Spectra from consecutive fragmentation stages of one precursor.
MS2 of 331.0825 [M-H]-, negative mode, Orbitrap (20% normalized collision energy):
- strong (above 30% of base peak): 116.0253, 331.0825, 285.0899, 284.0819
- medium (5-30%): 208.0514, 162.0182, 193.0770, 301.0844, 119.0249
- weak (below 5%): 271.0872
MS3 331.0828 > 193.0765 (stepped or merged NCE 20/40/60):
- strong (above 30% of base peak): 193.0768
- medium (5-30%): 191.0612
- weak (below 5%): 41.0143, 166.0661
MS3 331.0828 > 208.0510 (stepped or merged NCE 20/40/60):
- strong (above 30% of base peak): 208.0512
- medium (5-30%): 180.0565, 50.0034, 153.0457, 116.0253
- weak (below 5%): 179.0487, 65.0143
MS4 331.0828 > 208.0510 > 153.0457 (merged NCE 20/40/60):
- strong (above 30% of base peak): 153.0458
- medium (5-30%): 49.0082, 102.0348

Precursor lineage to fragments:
C18H11N4O3- -(C6H5NO2)-> C12H6N3O- -(C2HNO)-> C10H5N2-
1. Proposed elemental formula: C18H12N4O3
2. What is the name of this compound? 10074-G5
3. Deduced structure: O=[N+]([O-])c1ccc(Nc2ccccc2-c2ccccc2)c2nonc12
